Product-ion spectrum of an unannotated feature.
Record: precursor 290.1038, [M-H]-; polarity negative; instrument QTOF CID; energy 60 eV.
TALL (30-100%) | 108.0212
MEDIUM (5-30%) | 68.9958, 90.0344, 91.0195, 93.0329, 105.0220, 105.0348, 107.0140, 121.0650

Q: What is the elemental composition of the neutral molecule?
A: C15H17NO5
Q: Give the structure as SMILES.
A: O=C(O)C1CCN(C(=O)c2ccc3c(c2)OCCCO3)C1
Q: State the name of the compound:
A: 1-(3,4-dihydro-2H-1,5-benzodioxepine-7-carbonyl)pyrrolidine-3-carboxylic acid
